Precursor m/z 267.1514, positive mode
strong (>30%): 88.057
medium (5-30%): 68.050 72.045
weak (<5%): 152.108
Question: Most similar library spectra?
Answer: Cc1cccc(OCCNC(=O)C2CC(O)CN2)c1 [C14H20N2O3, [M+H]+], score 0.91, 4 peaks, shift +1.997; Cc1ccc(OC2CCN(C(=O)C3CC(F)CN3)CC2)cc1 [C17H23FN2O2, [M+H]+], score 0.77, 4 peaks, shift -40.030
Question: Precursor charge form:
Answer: [M+H]+
Question: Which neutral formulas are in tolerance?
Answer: C11H20F2N2O3 (-0.3 ppm), C12H24FO3P (-2.2 ppm), C13H24ClFO2 (-2.9 ppm), C14H19FN2O2 (+4.0 ppm); 13 CHNOPSFCl formulas within 10 ppm
Question: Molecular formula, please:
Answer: C14H19FN2O2
Question: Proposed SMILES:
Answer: Cc1ccccc1OCCNC(=O)C1CC(F)CN1
Question: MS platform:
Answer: Bruker timsTOF Pro 2
Question: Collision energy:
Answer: 40 eV
Question: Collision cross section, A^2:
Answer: 157.2
